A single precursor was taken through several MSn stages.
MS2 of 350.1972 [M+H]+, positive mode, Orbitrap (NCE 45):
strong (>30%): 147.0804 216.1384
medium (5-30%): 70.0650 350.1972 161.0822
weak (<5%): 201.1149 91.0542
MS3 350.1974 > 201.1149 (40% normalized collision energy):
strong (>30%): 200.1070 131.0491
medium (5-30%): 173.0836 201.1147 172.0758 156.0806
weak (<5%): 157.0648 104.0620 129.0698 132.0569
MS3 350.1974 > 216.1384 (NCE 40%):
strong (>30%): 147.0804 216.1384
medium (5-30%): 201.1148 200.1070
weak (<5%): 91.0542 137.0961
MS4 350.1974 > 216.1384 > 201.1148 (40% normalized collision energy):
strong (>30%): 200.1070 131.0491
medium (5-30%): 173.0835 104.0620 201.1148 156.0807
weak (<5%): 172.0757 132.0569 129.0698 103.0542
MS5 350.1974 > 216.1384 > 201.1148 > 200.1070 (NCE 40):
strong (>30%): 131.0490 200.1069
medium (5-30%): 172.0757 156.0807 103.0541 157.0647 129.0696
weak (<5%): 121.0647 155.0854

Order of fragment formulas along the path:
C20H24N5O+ -(C7H9N4)-> C13H15NO+
C20H24N5O+ -(C6H6N4)-> C14H18NO+ -(CH3)-> C13H15NO+ -(H)-> C13H14NO+
{"formula": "C20H23N5O", "smiles": "CC(C)c1ccc(C(=O)N2CCN(c3cccc4nncn34)CC2)cc1"}
